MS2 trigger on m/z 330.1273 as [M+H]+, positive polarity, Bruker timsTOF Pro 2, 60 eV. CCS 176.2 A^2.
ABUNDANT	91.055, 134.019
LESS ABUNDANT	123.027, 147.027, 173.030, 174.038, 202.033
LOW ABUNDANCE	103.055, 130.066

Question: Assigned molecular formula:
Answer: C17H19N3O2S
Question: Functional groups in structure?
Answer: amide; benzene ring; pyrrolidine; thiazole
Question: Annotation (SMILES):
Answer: CC1CN(C(=O)c2csc(Cc3ccccc3)n2)CC1C(N)=O
